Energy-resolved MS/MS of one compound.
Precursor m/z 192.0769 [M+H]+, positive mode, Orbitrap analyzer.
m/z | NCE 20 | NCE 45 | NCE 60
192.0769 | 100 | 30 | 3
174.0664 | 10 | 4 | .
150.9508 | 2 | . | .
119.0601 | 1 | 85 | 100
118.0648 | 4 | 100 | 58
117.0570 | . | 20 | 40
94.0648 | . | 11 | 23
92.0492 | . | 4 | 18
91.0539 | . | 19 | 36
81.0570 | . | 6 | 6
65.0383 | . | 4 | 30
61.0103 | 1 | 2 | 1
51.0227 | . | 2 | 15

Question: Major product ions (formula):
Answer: 65.0383 C5H5+; 51.0227 C4H3+
Question: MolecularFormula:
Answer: C9H9N3O2
Question: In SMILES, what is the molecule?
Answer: Cn1cccc1-c1cc(C(=O)O)[nH]n1
